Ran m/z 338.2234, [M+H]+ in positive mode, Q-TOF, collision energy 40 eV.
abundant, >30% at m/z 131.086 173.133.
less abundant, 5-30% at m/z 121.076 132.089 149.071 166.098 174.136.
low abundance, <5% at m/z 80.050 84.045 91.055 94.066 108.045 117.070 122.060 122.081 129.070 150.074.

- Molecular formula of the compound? C21H27N3O
- Give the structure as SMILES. c1cc(C(C)C)cc2c1CCCC2NC(=O)C1CC1c1cnn(C)c1
